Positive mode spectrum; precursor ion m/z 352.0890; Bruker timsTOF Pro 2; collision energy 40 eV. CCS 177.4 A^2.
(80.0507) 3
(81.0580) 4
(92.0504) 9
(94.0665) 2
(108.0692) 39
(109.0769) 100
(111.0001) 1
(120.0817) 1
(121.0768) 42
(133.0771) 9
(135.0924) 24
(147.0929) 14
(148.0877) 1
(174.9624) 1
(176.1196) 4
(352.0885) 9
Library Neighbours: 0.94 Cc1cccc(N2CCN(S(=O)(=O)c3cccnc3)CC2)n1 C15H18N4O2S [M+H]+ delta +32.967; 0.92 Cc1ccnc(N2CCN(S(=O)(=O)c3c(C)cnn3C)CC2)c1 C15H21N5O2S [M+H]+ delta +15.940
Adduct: [M+H]+
Candidate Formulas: C20H15FNO2P (-2.1 ppm), C16H18ClN3O2S (+2.6 ppm), C16H12F3N3O3 (-3.9 ppm); 106 CHNOPSFCl formulas within 10 ppm
Formula: C16H18ClN3O2S
Precursor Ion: C16H19ClN3O2S+
Fragments: 121.0768 C7H9N2+, 109.0769 C6H9N2+, 108.0692 C6H8N2+
Groups: sulfonamide; benzene ring; pyridine; piperazine; aryl chloride
Smiles: Cc1cccc(N2CCN(S(=O)(=O)c3ccc(Cl)cc3)CC2)n1
